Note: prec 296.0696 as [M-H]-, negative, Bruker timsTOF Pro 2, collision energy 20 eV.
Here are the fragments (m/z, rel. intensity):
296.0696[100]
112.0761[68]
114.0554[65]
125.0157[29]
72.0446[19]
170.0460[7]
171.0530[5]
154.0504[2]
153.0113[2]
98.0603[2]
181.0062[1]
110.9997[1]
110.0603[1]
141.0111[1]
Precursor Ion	C14H15ClNO4-
Formula	C14H16ClNO4
Smiles	C(OCc1ccccc1Cl)C(=O)N(CC(=O)O)C1CC1
Name	2-{2-[(2-chlorophenyl)methoxy]-N-cyclopropylacetamido}acetic acid
